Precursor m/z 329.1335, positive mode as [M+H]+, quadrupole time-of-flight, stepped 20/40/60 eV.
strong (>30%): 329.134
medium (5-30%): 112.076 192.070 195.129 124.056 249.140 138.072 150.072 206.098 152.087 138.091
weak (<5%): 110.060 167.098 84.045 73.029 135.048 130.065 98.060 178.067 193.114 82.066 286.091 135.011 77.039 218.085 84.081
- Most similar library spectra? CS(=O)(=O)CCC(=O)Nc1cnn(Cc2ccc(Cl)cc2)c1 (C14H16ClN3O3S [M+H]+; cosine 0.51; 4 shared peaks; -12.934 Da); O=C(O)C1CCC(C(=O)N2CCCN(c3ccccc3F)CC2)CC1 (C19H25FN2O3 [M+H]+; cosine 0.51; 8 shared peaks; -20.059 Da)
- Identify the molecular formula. C15H21FN2O3S
- Parent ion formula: C15H22FN2O3S+
- Write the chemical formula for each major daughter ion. 249.140 C14H18FN2O+, 206.098 C12H13FNO+, 195.129 C11H16FN2+, 192.070 C7H14NO3S+, 150.072 C9H9FN+, 138.072 C8H9FN+, 124.056 C7H7FN+, 112.076 C6H10NO+
- Deduced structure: c1cccc(N2CCCN(C(=O)CCS(C)(=O)=O)CC2)c1F
